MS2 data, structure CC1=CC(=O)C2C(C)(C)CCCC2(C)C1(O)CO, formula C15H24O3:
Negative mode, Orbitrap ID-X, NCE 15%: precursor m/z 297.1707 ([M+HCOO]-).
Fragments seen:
44.9979  100 | 191.1437  2 [C13H19O-] | 219.1382  12 [C14H19O2-] | 221.1539  19 [C14H21O2-] | 251.1641  15 [C15H23O3-] | 297.1692  18
